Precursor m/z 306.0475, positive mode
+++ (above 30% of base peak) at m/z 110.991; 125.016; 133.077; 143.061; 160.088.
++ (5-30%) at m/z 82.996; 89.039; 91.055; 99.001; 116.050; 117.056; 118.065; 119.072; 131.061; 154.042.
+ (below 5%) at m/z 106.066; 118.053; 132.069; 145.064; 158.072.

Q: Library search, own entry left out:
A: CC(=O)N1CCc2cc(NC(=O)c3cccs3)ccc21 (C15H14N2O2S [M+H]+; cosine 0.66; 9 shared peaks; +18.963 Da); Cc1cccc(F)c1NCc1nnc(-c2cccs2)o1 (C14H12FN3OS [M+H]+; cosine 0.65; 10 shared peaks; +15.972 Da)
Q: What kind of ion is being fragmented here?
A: [M+H]+
Q: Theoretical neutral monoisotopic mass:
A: 305.0390
Q: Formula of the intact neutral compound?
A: C14H12ClN3OS
Q: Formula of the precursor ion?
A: C14H13ClN3OS+
Q: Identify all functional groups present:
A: aniline nitrogen; benzene ring; thiophene; aryl chloride
Q: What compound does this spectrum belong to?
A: 3-chloro-2-methyl-N-{[5-(thiophen-2-yl)-1,2,4-oxadiazol-3-yl]methyl}aniline
Q: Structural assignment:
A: Cc1c(Cl)cccc1NCc1noc(-c2cccs2)n1
Q: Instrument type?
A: Bruker timsTOF Pro 2
Q: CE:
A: 60 eV
